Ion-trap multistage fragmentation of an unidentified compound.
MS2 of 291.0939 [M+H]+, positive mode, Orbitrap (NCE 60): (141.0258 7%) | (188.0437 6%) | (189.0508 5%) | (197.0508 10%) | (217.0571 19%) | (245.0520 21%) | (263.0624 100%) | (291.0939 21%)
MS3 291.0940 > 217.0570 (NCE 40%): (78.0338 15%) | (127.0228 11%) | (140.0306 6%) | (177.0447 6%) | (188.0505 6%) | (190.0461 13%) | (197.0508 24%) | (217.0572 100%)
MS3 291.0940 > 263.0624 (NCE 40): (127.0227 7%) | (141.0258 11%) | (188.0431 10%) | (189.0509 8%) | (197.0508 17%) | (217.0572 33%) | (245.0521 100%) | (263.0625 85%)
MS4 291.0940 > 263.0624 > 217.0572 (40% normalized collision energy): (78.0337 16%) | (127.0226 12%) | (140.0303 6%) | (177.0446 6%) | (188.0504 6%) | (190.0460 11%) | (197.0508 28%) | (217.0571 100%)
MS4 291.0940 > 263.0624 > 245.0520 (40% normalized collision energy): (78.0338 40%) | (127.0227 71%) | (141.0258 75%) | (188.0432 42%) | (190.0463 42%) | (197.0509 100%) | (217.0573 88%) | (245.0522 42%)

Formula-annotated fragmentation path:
C15H13F2N2O2+ -(C3H6O2)-> C12H7F2N2+
C15H13F2N2O2+ -(C2H4)-> C13H9F2N2O2+ -(CH2O2)-> C12H7F2N2+
C15H13F2N2O2+ -(C2H4)-> C13H9F2N2O2+ -(H2O)-> C13H7F2N2O+
{"formula": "C15H12F2N2O2", "smiles": "O=C(O)c1nn(-c2ccc(F)cc2F)c2c1C1CCC2C1", "name": "(4R,7S)-Des-(3-amide-N-(tert-butyl)) Tedalinab-3-carboxylic Acid"}
